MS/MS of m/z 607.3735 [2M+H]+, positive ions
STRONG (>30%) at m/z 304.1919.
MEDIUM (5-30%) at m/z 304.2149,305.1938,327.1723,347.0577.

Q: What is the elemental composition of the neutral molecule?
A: C18H25NO3
Q: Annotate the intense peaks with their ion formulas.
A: 304.1919 C18H26NO3+
Q: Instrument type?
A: Bruker timsTOF Pro 2
Q: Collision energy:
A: 20 eV
Q: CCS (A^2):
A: 235.7
